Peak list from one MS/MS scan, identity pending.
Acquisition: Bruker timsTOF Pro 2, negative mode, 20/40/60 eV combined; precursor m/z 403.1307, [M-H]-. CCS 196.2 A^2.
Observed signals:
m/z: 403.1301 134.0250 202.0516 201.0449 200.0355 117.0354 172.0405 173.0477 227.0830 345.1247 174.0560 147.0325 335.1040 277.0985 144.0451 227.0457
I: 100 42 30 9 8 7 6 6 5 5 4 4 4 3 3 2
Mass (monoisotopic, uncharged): 404.1372. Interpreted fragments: 202.0516 C11H8NO3-, 200.0355 C11H6NO3-, 172.0405 C10H6NO2-, 134.0250 C7H4NO2-, 117.0354 C8H5O-. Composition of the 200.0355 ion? C11H6NO3-. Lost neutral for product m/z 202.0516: C12H11NO2. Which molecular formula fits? C23H20N2O5. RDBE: 15. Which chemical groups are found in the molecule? amide; benzene ring; furan. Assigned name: N-[3-({[1-(1-benzofuran-2-yl)ethyl]carbamoyl}methoxy)phenyl]furan-2-carboxamide. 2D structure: CC(NC(=O)COc1cccc(NC(=O)c2ccco2)c1)c1cc2ccccc2o1.
